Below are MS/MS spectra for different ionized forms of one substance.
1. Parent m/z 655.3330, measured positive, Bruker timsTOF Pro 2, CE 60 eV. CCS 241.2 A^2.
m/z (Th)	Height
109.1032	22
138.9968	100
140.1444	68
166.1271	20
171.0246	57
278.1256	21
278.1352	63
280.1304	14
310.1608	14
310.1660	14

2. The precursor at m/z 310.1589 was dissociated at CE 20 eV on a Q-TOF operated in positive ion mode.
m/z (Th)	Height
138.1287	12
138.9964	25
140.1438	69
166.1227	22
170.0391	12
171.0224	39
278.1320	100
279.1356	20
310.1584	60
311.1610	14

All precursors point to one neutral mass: 327.1629 from 655.3330 as [2M+H]+; 327.1622 from 310.1589 as [M+H-H2O]+.
1. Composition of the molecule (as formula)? C15H25N3O3S
2. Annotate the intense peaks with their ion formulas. from the [2M+H]+ precursor, 140.1444 C9H18N+; 138.9968 C5H3N2OS+
3. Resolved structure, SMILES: COCc1csc(NC(=O)N(C)CC2(O)CCCCCC2)n1
